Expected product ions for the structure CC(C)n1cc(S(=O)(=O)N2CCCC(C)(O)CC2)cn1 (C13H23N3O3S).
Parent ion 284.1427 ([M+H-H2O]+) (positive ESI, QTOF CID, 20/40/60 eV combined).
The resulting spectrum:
67.0300(2.2)
82.0659(4.1)
83.0248(8.9)
83.0738(3.4)
95.0860(2.1)
96.0819(2.3)
110.0969(8.3)
130.9915(100.0)
173.0385(92.2)
202.0647(5.3)
216.0807(24.9)
284.1435(72.8)
